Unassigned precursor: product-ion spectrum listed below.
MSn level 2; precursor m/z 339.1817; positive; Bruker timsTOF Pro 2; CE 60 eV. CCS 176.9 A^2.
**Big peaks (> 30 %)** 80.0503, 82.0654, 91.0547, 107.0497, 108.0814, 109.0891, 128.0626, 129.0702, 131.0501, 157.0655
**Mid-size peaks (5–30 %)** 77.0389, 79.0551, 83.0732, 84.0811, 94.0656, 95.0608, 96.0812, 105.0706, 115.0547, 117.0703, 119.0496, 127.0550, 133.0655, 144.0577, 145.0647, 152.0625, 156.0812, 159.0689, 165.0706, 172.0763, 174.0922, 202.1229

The [M+H]+ assignment implies a neutral mass of 339.1817 - 1.0073 = 338.1744 Da.
Elemental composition C19H22N4O2 (+0.4 ppm, RDBE 11), picked from 37 formulas within 10 ppm.
Assigned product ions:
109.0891 C7H11N+, loss of C12H12N3O2
108.0814 C7H10N+, loss of C12H13N3O2
107.0497 C7H7O+, loss of C12H16N4O
91.0547 C7H7+, loss of C12H16N4O2; benzyl/tropylium
80.0503 C5H6N+, loss of C14H17N3O2
Identification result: N-[2-(1H-pyrazol-4-yl)ethyl]spiro[chromene-2,3'-piperidine]-1'-carboxamide (C19H22N4O2) with SMILES O=C(NCCc1cn[nH]c1)N1CCCC2(C=Cc3ccccc3O2)C1.
Configuration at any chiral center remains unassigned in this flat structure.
